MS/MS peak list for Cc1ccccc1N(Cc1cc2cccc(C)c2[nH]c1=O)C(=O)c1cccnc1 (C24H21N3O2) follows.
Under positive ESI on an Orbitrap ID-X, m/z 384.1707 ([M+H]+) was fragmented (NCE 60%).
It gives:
FAINT (below 5%):
129.0699, 157.0524, 160.0759
MODERATE (5-30%):
78.0336, 106.0286
INTENSE (above 30% of base peak):
144.0808, 172.0760
